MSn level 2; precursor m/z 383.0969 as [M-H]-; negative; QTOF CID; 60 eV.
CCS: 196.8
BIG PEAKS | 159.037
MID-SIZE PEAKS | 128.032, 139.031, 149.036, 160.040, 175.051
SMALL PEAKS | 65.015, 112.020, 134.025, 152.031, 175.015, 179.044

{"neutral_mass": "384.1034", "fragments": "175.051 C9H7N2O2-, 149.036 C7H5N2O2-", "formula": "C19H14F2N4O3", "smiles": "c1c(F)ccc(-n2ccc(C(=O)Nc3ccc4c(c3)NC(=O)C(C)O4)n2)c1F"}
